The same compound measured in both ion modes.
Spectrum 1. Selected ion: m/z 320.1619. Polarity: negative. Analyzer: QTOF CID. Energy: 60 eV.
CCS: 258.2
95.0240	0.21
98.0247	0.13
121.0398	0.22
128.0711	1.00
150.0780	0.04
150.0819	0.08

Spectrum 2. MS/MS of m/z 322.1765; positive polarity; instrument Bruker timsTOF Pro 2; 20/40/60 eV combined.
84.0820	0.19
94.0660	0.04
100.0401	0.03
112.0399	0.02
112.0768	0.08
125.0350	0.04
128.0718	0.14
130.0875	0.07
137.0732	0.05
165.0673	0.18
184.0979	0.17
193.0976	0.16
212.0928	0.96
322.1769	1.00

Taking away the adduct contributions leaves 321.1692 from 320.1619 as [M-H]-; 321.1692 from 322.1765 as [M+H]+.
formula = C16H23N3O4
fragments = from the [M-H]- precursor, 128.0711 C6H10NO2-, 121.0398 C6H5N2O-, 98.0247 C4H4NO2-, 95.0240 C4H3N2O-
smiles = CC1(C(=O)O)CCN(C(=O)CCc2nc(C3CCCC3)no2)C1
